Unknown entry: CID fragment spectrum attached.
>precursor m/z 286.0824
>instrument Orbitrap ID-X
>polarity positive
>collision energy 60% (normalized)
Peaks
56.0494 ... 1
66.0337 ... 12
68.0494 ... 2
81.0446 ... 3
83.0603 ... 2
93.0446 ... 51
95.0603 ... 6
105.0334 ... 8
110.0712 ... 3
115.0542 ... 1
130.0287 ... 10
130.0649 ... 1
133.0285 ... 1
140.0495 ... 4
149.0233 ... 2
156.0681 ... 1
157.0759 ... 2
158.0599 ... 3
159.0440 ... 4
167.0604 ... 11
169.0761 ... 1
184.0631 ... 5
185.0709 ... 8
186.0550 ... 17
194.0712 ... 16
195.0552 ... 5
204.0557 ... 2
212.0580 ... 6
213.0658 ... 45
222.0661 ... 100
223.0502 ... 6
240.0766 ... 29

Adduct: [M+H]+
Formula: C14H11N3O4
Smiles: O=C(O)C(Cc1cnc[nH]1)N1C(=O)c2ccccc2C1=O
